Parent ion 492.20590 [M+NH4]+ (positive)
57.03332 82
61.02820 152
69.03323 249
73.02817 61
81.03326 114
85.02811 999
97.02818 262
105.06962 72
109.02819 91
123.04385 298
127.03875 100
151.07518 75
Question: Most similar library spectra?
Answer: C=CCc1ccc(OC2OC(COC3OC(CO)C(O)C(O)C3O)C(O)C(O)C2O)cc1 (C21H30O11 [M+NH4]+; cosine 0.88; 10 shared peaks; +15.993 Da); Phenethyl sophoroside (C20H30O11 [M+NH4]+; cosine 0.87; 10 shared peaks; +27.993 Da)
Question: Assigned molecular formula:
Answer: C21H30O12
Question: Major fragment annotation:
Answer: 97.02818 C5H5O2+; 85.02811 C4H5O2+; 69.03323 C4H5O+
Question: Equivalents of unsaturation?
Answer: 7
Question: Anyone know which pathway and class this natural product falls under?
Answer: Shikimates and Phenylpropanoids; Phenylpropanoids (C6-C3)
Question: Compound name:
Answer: 3,4-Dihydroxyallylbenzene 3,4-di-O-glucoside
Question: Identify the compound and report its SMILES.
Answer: C=CCc1ccc(OC2OC(CO)C(O)C(O)C2O)c(OC2OC(CO)C(O)C(O)C2O)c1
Question: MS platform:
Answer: Orbitrap ID-X
Question: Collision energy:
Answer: 60% (normalized)
